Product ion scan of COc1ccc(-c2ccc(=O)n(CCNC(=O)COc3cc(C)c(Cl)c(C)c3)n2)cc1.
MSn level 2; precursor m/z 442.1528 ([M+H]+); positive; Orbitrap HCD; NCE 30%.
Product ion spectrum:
s (> 30 %): 229.097 240.079
m (5–30 %): 203.082
w (≤ 5 %): 85.052 169.042 258.124 442.151
